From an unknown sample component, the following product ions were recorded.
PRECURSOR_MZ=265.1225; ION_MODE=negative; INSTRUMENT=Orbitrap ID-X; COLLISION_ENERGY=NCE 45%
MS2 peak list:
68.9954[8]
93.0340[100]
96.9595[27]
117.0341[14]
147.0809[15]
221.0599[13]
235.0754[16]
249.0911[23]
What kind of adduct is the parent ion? [M-H]-. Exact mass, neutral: 266.1307. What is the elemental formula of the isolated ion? C18H17O2-. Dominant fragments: 249.0911 C17H13O2-; 235.0754 C16H11O2-; 117.0341 C8H5O-; 93.0340 C6H5O-. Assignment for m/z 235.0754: C16H11O2-. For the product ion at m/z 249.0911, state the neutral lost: CH4. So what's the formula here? C18H18O2. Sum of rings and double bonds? 10. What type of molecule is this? Stilbenes. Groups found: phenol; benzene ring. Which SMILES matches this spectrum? c1(C(=CC)C(=CC)c2ccc(O)cc2)ccc(O)cc1. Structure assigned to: dienestrol.
